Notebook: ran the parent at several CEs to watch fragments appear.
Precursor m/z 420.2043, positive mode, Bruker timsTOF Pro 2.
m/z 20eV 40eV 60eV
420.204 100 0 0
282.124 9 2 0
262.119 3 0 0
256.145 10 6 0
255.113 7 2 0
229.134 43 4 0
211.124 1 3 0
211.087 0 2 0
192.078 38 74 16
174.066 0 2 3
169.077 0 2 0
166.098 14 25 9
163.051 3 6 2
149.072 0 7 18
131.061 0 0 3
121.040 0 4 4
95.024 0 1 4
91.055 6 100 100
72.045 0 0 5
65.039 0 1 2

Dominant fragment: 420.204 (C23H26N5O3+) at low energy, 91.055 (C7H7+) at high energy.
adduct: [M+H]+
fragments: 256.145 C15H18N3O+; 229.134 C14H17N2O+; 192.078 C9H10N3O2+; 166.098 C8H12N3O+; 149.072 C8H9N2O+; 91.055 C7H7+
formula: C23H25N5O3
smiles: c1cccc(Cn2nccc2C2OCCC2C(=O)Nc2cc(C(=O)N(C)C)ccn2)c1
